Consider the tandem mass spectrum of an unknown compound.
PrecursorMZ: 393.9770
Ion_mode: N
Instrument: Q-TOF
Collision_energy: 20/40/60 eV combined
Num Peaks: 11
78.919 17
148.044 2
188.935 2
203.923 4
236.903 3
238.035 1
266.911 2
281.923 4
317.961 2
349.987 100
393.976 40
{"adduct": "[M-H]-", "neutral_mass": "394.9838", "precursor_ion": "C13H14BrFNO5S-", "fragments": "349.987 C12H14BrFNO3S-, 78.919 Br-", "diagnostic_ions": "78.919 = bromide", "formula": "C13H15BrFNO5S", "smiles": "C1C(C(=O)O)CCCN1S(=O)(=O)c1cc(F)c(Br)cc1OC"}
